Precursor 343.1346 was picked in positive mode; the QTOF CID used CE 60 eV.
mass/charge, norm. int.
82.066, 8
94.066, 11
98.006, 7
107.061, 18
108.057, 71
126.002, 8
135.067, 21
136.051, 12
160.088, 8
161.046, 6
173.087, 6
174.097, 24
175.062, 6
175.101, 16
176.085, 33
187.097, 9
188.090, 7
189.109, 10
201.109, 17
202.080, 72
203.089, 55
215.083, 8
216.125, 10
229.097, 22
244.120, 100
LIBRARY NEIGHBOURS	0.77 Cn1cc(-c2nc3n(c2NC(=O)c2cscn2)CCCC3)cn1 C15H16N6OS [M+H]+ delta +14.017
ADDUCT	[M+H]+
NEUTRAL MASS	342.1263
FORMULA	C16H18N6OS
RDBE	11
GROUPS	amide, imidazole, pyrazole
SMILES	Cc1cc(C(=O)Nc2c(-c3cnn(C)c3)nc3n2CCCC3)ns1
